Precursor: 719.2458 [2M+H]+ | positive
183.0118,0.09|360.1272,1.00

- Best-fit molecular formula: C19H21NO4S
- Does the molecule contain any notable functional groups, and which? amide; sulfone; methoxy; benzene ring
- Inferred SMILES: c1(OC)ccc2c(c1)CCN(C(=O)c1ccc(S(C)(=O)=O)cc1)CC2
- Instrument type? Bruker timsTOF Pro 2
- Collision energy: 40 eV
- CCS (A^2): 250.5
